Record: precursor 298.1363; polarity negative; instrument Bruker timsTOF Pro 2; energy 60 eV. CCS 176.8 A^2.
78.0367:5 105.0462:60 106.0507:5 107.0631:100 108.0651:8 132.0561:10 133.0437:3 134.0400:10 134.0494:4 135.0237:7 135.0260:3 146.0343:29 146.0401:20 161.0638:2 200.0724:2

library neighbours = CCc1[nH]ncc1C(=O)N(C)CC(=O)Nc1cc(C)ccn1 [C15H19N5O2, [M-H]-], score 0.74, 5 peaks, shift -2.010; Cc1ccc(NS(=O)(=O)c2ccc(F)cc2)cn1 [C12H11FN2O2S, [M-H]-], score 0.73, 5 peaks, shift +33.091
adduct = [M-H]-
candidate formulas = C17H18FN3O (+0.6 ppm), C11H23ClFN3O3 (+8.0 ppm), C13H24ClF2NO2 (-9.3 ppm), C7H22ClN9S (+9.5 ppm); 26 CHNOPSFCl formulas within 10 ppm
formula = C17H18FN3O
fragments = 146.0401 C9H5FN-, 146.0343 C7H4N3O-, 134.0494 C7H6N2O-, 134.0400 C8H5FN-, 133.0437 C9H6F-, 132.0561 C7H6N3-, 105.0462 C6H5N2-
name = N-{1-[(4-fluorophenyl)methyl]cyclopropyl}-1H,4H,5H,6H-cyclopenta[c]pyrazole-3-carboxamide
smiles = O=C(NC1(Cc2ccc(F)cc2)CC1)c1n[nH]c2c1CCC2
